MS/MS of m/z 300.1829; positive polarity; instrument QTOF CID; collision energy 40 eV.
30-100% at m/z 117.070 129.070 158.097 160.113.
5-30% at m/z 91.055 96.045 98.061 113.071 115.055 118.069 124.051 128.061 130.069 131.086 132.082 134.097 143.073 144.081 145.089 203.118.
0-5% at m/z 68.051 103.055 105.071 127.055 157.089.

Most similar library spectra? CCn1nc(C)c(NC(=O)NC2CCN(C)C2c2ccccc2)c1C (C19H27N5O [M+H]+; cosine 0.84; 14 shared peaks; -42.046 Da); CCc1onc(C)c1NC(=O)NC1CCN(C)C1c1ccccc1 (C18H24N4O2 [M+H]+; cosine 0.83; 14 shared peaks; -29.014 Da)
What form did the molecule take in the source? [M+H]+
Formula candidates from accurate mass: C16H21N5O (+3.4 ppm), C8H25N7O3S (+5.6 ppm), C11H21F4N5 (+7.7 ppm); 15 CHNOPSFCl formulas within 10 ppm
So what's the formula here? C16H21N5O
Formula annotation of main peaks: 160.113 C11H14N+; 158.097 C11H12N+; 143.073 C10H9N+; 129.070 C10H9+; 124.051 C5H6N3O+; 117.070 C9H9+; 115.055 C9H7+; 91.055 C7H7+
Characteristic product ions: 91.055 = benzyl/tropylium
Detected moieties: amide; tertiary amine; benzene ring; pyrrolidine
Tentative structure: CN1CCC(NC(=O)Cc2cnnn2C)C1c1ccccc1
